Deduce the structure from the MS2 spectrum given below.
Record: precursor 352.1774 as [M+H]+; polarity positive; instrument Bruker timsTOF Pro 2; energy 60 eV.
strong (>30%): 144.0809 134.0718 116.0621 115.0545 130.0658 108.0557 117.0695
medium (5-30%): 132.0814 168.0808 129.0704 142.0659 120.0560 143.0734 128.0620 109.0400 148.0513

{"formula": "C19H21N5O2", "smiles": "CNC(=O)C1Cc2ccccc2CN1Cc1cc(-c2cnn(C)c2)no1"}
